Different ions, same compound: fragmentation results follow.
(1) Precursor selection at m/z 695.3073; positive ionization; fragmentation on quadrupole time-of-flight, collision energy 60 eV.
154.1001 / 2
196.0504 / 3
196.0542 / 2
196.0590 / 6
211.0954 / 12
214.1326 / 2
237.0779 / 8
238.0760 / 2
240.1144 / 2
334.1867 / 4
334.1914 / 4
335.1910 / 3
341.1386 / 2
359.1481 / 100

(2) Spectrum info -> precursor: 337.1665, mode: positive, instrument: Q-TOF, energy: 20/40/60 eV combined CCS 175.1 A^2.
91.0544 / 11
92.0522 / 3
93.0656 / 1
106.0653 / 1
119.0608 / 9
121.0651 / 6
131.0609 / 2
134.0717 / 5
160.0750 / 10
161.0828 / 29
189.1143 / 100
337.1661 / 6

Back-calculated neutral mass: 336.1590 from 695.3073 as [2M+Na]+, 336.1592 from 337.1665 as [M+H]+.
- Elemental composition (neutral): C19H20N4O2
- What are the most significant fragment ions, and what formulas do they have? from the [M+H]+ precursor, 189.1143 C10H13N4+; 161.0828 C8H9N4+; 121.0651 C8H9O+; 91.0544 C7H7+
- Tentative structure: c1(-c2nncn2CC)ccccc1NC(=O)Cc1ccccc1OC
